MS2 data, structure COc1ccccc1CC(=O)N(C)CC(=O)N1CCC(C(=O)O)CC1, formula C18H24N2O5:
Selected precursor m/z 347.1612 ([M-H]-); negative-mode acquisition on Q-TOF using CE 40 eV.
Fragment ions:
{199.108, 0.20};
{155.118, 0.11};
{132.023, 0.03};
{128.072, 1.00}
